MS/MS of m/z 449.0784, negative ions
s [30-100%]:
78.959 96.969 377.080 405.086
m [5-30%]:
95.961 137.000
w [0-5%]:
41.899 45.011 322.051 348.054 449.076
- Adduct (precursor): [M-H]-
- Uncharged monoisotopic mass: 450.0853
- Write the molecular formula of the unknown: C17H16FN6O6P
- Main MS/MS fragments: 405.086 C16H15FN6O4P-; 96.969 H2O4P-; 78.959 O3P-
- Assign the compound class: Phenylpyridines
- Top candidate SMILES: n1nc(-c2ccc(-c3ccc(N4CC(COP(=O)(O)O)OC4=O)cc3F)cn2)nn1C
- Any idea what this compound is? Tedizolid phosphate
- MS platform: Orbitrap ID-X
- Collision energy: merged NCE 15/20/60
